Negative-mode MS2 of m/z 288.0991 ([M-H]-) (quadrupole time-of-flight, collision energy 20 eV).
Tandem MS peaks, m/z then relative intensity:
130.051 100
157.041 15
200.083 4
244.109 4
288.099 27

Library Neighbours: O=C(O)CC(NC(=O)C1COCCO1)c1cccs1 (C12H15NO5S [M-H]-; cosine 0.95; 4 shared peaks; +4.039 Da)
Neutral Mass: 289.1063
Formula: C14H15N3O4
Smiles: O=C(O)C1CN(C(=O)Cc2n[nH]c3ccccc23)CCO1
